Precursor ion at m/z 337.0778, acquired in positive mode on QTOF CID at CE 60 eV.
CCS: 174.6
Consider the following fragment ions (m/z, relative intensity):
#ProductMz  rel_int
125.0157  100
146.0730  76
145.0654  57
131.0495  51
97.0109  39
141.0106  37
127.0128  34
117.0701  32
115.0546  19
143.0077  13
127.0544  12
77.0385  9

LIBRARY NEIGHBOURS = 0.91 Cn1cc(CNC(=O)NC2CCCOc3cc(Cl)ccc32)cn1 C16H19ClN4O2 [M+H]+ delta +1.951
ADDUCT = [M+H]+
FORMULA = C16H17ClN2O2S
FRAGMENTS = 145.0654 C10H9O+, 141.0106 C7H6ClO+, 131.0495 C9H7O+, 127.0544 C10H7+, 125.0157 C7H6Cl+, 117.0701 C9H9+, 115.0546 C9H7+, 97.0109 C5H5S+
SMILES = O=C(NCc1ccsc1)NC1CCCOc2cc(Cl)ccc21
NAME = 1-(8-chloro-2,3,4,5-tetrahydro-1-benzoxepin-5-yl)-3-[(thiophen-3-yl)methyl]urea
